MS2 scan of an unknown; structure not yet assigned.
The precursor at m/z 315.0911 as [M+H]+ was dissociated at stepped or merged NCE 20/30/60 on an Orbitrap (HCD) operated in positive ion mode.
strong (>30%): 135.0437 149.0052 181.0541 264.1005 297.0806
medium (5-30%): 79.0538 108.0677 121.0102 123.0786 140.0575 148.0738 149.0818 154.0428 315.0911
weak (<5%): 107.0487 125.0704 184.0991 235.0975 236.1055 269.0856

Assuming [M+H]+, what neutral mass results? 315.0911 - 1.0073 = 314.0838 Da.
29 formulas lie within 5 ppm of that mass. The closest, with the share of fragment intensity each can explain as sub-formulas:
C15H14N4O2S +0.2 ppm, 100%
C14H16ClFN2O3 +1.5 ppm, 79%
C13H16FN2O4P +2.1 ppm, 78%
C12H15FN4O3S -3.4 ppm, 100%
Rather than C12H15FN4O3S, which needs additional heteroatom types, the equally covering C15H14N4O2S is selected (+0.2 ppm, RDBE 11).
Fragments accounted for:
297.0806 C15H13N4OS+, loss of water (H2O)
269.0856 C14H13N4S+, loss of formic acid (or H2O + CO) (CH2O2)
181.0541 C7H9N4S+, loss of C8H6O2
149.0818 C7H9N4+, loss of C8H6O2S
149.0052 C8H5OS+, loss of C7H10N4O
148.0738 C7H8N4+, loss of C8H7O2S
135.0437 C8H7O2+, loss of C7H8N4S
121.0102 C7H5S+, loss of C8H10N4O2
79.0538 C6H7+, loss of C9H8N4O2S
In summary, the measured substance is Cc1cc(C)n2nc(SCc3ccccc3C(=O)O)nc2n1, of composition C15H14N4O2S.
